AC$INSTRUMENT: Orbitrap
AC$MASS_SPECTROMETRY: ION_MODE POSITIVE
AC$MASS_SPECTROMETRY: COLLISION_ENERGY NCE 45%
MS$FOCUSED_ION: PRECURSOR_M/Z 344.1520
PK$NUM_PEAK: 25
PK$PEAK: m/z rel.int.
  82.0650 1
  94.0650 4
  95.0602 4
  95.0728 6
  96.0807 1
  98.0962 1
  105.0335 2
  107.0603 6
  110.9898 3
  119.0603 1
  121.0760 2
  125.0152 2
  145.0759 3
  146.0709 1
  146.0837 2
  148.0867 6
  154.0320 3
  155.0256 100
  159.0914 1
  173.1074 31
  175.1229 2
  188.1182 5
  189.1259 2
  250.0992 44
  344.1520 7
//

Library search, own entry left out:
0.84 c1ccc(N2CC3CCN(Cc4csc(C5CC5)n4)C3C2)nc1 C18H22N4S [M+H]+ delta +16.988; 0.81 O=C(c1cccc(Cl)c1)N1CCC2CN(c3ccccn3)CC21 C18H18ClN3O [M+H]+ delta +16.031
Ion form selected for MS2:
[M+H]+
Formula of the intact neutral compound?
C19H22ClN3O
Compound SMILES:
COc1cccc(CN2CCC3CN(c4ccccn4)CC32)c1Cl
